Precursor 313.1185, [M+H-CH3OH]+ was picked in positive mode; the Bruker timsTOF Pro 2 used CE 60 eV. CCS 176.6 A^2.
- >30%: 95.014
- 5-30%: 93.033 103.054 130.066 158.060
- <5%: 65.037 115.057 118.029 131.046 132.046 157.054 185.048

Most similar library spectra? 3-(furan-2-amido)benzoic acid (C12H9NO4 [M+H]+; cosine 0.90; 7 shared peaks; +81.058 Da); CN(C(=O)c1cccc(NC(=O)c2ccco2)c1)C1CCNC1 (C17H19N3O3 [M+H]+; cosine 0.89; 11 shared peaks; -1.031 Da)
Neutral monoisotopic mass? 344.1372
Possible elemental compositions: C18H20N2O5 (+0.6 ppm), C10H24N4O7S (+2.5 ppm), C15H27ClF2O2S (-4.1 ppm), C18H23ClF2O2 (+5.7 ppm); 72 CHNOPSFCl formulas within 10 ppm
What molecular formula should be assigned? C18H20N2O5
Peak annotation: 158.060 C10H8NO+, 157.054 C10H7NO+, 95.014 C5H3O2+, 65.037 C5H5+
Functional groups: ester; amide; methoxy; benzene ring; furan
Annotated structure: CCC(C)(NC(=O)c1cccc(NC(=O)c2ccco2)c1)C(=O)OC
